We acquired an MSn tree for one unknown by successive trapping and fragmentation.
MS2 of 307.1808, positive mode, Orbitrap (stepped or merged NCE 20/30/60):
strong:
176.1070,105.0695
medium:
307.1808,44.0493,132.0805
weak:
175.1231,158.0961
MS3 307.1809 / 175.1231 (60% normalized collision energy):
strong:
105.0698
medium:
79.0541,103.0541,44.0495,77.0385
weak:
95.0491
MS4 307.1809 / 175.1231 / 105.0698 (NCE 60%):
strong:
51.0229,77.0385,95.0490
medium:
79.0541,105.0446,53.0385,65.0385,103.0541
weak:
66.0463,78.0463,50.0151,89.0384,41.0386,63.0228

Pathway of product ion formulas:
C20H23N2O+, minus C9H8O gives C11H15N2+, minus C3H6N2 gives C8H9+
Ionization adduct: [M+H]+
Formula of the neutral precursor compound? C20H22N2O
Elucidated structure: Cc1cccc(CC(=O)NCCn2c(C)cc3ccccc32)c1
